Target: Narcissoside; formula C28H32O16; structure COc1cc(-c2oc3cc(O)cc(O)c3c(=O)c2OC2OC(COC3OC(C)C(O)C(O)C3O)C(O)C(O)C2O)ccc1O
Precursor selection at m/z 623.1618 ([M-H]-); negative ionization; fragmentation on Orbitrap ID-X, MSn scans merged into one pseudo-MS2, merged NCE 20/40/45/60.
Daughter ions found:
ions:
  - [315.0497, 1.00]
  - [623.1598, 0.80]
  - [314.0418, 0.66]
  - [299.0184, 0.61]
  - [300.0263, 0.56]
  - [271.0238, 0.49]
  - [243.0289, 0.25]
  - [255.0290, 0.17]
  - [285.0393, 0.08]
  - [199.0396, 0.06]
  - [257.0446, 0.05]
  - [151.0035, 0.05]
